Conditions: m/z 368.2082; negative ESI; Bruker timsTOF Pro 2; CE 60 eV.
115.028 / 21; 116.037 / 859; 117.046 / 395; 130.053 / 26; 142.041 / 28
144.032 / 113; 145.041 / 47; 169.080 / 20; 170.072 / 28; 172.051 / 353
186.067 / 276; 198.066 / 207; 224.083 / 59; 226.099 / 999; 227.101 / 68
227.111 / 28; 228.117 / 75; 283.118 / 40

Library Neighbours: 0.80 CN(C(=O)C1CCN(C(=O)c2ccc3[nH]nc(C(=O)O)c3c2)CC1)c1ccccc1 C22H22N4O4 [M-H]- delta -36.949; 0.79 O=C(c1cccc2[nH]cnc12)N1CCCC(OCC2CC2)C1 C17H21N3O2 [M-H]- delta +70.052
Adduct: [M-H]-
Neutral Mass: 369.2165
Candidate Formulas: C17H33F2NO3S (+1.5 ppm), C20H27N5O2 (-2.7 ppm), C15H27N7O4 (+8.2 ppm); 32 CHNOPSFCl formulas within 10 ppm
Formula: C20H27N5O2
Groups: amide, tertiary amine, benzene ring, piperidine, pyrrolidine, pyrazole
Smiles: C1CC(CNC(=O)C2CCCN(C(=O)c3ccc4[nH]ncc4c3)C2)N(C)C1
